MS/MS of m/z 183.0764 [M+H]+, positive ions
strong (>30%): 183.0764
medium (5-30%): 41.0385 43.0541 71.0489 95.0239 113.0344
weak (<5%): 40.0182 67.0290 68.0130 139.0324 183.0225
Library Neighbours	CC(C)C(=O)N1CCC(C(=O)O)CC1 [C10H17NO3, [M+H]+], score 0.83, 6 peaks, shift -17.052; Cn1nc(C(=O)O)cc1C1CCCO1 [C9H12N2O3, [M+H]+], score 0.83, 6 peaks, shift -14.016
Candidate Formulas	C8H10N2O3 (-0.1 ppm), C6H12F2N2S (+1.1 ppm)
Formula	C8H10N2O3
Smiles	O=C(O)c1cn(C2CCOC2)cn1
Name	1-(Oxolan-3-yl)-1H-imidazole-4-carboxylic acid
Instrument	Orbitrap ID-X, MSn scans merged into one pseudo-MS2
Collision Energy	merged NCE 20/40/45/60
